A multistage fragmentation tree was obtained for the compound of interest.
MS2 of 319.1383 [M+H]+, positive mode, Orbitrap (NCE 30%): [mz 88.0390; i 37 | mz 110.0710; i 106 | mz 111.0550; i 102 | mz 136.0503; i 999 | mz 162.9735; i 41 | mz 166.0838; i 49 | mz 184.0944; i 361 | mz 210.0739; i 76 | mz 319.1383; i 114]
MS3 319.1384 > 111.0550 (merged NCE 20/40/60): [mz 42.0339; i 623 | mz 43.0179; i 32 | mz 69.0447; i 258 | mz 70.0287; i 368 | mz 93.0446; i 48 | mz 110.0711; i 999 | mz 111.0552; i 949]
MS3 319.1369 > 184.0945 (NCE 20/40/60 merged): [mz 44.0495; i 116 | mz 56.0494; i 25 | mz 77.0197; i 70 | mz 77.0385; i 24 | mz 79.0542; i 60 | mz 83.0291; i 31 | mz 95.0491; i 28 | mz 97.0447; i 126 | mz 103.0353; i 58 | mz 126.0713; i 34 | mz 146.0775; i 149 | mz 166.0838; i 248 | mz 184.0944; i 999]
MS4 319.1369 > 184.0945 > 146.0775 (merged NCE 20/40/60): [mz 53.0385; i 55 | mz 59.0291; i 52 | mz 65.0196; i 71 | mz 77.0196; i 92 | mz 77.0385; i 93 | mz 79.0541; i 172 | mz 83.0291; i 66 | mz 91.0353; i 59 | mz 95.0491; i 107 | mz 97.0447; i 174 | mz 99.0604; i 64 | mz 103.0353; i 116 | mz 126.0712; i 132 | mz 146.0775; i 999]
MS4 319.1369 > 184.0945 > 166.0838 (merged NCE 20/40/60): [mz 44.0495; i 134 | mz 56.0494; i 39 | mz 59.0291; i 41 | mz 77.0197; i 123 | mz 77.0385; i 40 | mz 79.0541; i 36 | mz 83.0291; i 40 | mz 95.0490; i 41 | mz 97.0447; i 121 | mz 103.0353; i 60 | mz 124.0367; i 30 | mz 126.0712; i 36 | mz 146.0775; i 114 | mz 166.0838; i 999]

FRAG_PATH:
C13H18F3N4O2+ -(C8H11F3N2O)-> C5H7N2O+
C13H18F3N4O2+ -(C6H5N3O)-> C7H13F3NO+ -(FH3O)-> C7H10F2N+
C13H18F3N4O2+ -(C6H5N3O)-> C7H13F3NO+ -(H2O)-> C7H11F3N+
From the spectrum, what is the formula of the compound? C13H17F3N4O2
Putative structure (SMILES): Cc1nccc(NC(=O)N2CCCC(O)(C(F)(F)F)CC2)n1
Any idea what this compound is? 4-hydroxy-N-(2-methylpyrimidin-4-yl)-4-(trifluoromethyl)azepane-1-carboxamide
